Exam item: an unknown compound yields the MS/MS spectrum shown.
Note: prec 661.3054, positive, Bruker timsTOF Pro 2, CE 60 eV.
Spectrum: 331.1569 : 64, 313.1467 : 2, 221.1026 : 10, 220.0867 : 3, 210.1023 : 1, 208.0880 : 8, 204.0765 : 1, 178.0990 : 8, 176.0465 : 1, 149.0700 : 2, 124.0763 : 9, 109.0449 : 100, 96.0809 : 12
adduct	[2M+H]+
formula	C17H19FN4O2
smiles	O=C(Cc1noc(C23CCC2CNC3)n1)NCc1ccccc1F
